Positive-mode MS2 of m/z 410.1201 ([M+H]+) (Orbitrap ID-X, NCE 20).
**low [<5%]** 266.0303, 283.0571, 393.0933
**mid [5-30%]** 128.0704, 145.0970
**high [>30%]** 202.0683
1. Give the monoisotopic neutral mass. 409.1130
2. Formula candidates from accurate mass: C18H23N3O4S2 (-0.4 ppm), C11H25Cl2N5O7 (-0.7 ppm), C13H24ClN7O2S2 (+1.7 ppm), C13H23F4N3O3S2 (+2.8 ppm); 91 CHNOPSFCl formulas within 5 ppm
3. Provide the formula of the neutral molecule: C18H23N3O4S2
4. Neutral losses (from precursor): H3N (ammonia) to 393.0933
5. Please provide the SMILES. CC(NC(=O)CCCCC(N)=O)c1ccccc1NS(=O)(=O)c1cccs1
